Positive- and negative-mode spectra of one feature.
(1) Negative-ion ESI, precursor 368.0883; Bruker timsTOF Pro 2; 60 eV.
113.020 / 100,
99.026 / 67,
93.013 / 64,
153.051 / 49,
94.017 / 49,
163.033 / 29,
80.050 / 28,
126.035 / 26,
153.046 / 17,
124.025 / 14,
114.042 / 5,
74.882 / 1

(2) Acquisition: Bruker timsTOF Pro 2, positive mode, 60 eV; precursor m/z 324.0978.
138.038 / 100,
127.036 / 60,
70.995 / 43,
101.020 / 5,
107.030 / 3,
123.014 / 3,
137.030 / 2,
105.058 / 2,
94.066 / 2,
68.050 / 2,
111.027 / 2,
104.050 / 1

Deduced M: 323.0901 from 368.0883 as [M+HCOO]-, 323.0905 from 324.0978 as [M+H]+.
- Neutral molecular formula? C15H15F2N3OS
- Which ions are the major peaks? from the [M+H]+ precursor, 127.036 C7H5F2+
- Tentative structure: O=C(NCc1csc(C2CC2)n1)NCc1cc(F)ccc1F
